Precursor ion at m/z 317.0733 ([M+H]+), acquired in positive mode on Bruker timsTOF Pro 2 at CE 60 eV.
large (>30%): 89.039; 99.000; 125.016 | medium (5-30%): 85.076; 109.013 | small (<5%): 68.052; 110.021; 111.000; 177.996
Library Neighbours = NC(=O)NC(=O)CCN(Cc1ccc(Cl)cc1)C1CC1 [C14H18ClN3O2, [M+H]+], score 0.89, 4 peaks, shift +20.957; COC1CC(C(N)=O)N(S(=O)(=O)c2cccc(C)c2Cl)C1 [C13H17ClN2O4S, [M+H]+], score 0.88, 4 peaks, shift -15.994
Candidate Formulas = C11H22ClO4PS (-1.5 ppm), C13H14ClF5O (+2.2 ppm), C20H13O2P (+2.2 ppm), C13H17ClN2O3S (+3.7 ppm), C8H15ClF2N6OS (-7.7 ppm); 80 CHNOPSFCl formulas within 10 ppm
Formula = C13H17ClN2O3S
Fragments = 177.996 C8H4NO2S+, 111.000 C6H4Cl+, 89.039 C7H5+, 85.076 C4H9N2+
Groups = lactam; sulfonamide; benzene ring; aryl chloride
Name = 4-(2-chloro-6-methylbenzenesulfonyl)-3-methyl-1,4-diazepan-2-one
Smiles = c1(C)cccc(Cl)c1S(=O)(=O)N1CCCNC(=O)C1C
